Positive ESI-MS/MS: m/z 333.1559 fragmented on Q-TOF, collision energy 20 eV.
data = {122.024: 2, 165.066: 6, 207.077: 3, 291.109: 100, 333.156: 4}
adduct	[M+H]+
formula	C16H20N4O4
precursor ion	C16H21N4O4+
smiles	Cc1nnc(C2CN(C(=O)c3ccnc(OC(C)C)c3)CCO2)o1
